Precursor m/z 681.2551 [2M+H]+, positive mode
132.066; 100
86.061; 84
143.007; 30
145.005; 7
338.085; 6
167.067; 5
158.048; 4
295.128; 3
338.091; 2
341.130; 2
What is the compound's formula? C16H18F2N2O4
Which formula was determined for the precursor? C32H37F4N4O8+
Annotation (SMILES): O=C(O)C1CN(C(=O)NC2CC(c3cc(F)cc(F)c3)C2)CCO1
Instrument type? Bruker timsTOF Pro 2
Which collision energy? 60 eV
CCS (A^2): 240.4
